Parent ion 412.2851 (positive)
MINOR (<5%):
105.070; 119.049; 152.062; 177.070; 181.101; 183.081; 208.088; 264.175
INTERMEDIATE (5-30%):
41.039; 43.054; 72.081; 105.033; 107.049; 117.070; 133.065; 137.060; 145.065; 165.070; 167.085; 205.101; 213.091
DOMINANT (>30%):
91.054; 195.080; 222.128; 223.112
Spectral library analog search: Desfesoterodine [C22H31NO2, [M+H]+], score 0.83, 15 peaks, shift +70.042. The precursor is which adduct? [M+H]+. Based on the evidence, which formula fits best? C26H37NO3. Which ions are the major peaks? 223.112 C16H15O+, 195.080 C14H11O+, 91.054 C7H7+. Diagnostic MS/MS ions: 91.054 = benzyl/tropylium. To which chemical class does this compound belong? Benzene and substituted derivatives / Diphenylmethanes. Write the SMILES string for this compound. C(C)(C)N(CCC(c1ccccc1)c1cc(CO)ccc1OC(=O)C(C)C)C(C)C. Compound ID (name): Fesoterodine. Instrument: Orbitrap ID-X. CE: NCE 60.
